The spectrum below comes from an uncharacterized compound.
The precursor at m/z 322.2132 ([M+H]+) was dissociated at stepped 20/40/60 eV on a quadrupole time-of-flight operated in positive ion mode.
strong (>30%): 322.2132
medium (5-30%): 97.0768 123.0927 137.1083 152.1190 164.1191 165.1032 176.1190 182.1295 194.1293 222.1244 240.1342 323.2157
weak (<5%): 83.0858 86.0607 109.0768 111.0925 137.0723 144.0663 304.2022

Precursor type [M+H]+; M(neutral) = 322.2132 - 1.0073 = 321.2059 Da.
Mass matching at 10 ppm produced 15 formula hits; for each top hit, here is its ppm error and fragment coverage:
C17H27N3O3 +2.1 ppm, 78%
C11H28N7O2P +5.3 ppm, 53%
C15H24FN7 -5.6 ppm, 57%
C10H24FN9O2 +6.9 ppm, 51%
A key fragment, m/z 165.1032, matches C9H13N2O+ derived from C17H27N3O3 and has no counterpart in C15H24FN7.
Most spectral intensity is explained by C17H27N3O3; it sits at +2.1 ppm with RDBE 6.
The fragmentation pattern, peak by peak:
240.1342 C11H18N3O3+, loss of C6H10
222.1244 C11H16N3O2+, loss of C6H12O
182.1295 C9H16N3O+, loss of C8H12O2
176.1190 C10H14N3+, loss of C7H14O3
165.1032 C9H13N2O+, loss of C8H15NO2
164.1191 C9H14N3+, loss of C8H14O3
152.1190 C8H14N3+, loss of C9H14O3
The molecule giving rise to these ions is CCn1ccnc1C1OCCC1NC(=O)COC1CCCCC1 (C17H27N3O3).
